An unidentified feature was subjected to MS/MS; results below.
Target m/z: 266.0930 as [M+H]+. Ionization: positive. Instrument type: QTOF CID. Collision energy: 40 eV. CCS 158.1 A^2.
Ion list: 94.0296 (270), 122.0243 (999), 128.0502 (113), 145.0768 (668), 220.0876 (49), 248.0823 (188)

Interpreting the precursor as [M+H]+ gives M = 266.0930 - 1.0073, i.e. 265.0857 Da.
Mass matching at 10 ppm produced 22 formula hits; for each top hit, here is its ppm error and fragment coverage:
C12H12FN3O3 -2.1 ppm, 90%
C15H11N3O2 +2.3 ppm, 92%
C13H16NO3P -4.0 ppm, 60%
C14H16ClNO2 -4.7 ppm, 60%
C8H8FN9O +8.1 ppm, 54%
Fragment-based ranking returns C15H11N3O2; error = +2.3 ppm, RDBE = 12.
The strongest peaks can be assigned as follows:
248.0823 C15H10N3O+, loss of water (H2O)
220.0876 C14H10N3+, loss of CH2O2
145.0768 C9H9N2+, loss of C6H3NO2
128.0502 C9H6N+, loss of C6H6N2O2
122.0243 C6H4NO2+, loss of C9H8N2
94.0296 C5H4NO+, loss of C10H8N2O
Possible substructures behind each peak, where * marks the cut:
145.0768 *Nc1cccc2cccnc12
128.0502 *c1cccc2cccnc12
122.0243 *C(=O)c1ccc(=O)[nH]c1
94.0296 *c1ccc(=O)[nH]c1
Formula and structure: C15H11N3O2; O=C(Nc1cccc2cccnc12)c1ccc(=O)[nH]c1
